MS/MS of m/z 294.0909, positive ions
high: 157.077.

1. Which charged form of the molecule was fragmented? [M+H]+
2. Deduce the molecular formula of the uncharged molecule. C13H15N3O3S
3. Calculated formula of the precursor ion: C13H16N3O3S+
4. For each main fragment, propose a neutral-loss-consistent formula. 157.077 C10H9N2+
5. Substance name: 2-{[4-(1H-pyrazol-1-yl)phenyl]methanesulfonyl}propanamide
6. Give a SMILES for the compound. CC(C(N)=O)S(=O)(=O)Cc1ccc(-n2cccn2)cc1
7. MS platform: Bruker timsTOF Pro 2
8. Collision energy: 20 eV
9. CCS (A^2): 158.4
